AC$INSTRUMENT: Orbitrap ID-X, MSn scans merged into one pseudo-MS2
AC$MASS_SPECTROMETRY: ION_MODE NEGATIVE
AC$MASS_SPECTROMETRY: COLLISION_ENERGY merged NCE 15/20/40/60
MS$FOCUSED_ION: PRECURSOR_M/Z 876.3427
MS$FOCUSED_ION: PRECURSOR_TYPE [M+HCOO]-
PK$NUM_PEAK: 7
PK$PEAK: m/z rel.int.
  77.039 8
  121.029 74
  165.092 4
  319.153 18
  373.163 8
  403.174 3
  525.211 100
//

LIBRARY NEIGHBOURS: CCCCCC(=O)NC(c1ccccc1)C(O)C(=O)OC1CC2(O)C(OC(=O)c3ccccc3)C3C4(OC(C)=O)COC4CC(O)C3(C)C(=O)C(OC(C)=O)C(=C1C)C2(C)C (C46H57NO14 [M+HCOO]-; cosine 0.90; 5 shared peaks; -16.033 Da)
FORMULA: C45H53NO14
NAME: Cephalomannine
SMILES: OC(C(=O)OC1CC2(O)C(OC(=O)c3ccccc3)C3C4(OC(C)=O)COC4CC(O)C3(C)C(=O)C(OC(C)=O)C(=C1C)C2(C)C)C(NC(=O)C(C)=CC)c1ccccc1
REPORTED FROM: Taxus cuspidata, Taxus baccata and 5 more
